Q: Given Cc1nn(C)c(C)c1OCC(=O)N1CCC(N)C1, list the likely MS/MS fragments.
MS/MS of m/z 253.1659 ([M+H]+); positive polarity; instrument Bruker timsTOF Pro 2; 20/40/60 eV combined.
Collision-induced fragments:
{"peaks": [[98.0603, 94, "C5H8NO+"], [123.0924, 16, "C7H11N2+"], [125.0716, 50, "C6H9N2O+"], [128.0949, 15, "C6H12N2O+"], [149.0720, 13, "C8H9N2O+"], [184.1450, 13, "C9H18N3O+"], [235.1545, 9, "C12H19N4O+"], [253.1663, 100, "C12H21N4O2+"]]}
